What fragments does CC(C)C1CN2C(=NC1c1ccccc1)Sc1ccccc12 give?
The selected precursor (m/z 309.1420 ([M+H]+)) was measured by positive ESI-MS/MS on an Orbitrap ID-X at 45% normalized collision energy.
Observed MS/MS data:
TALL (>30%) | 117.0699 163.0326 239.0638
MEDIUM (5-30%) | 136.0216 309.1424
SHORT (<5%) | 131.0858 159.1168
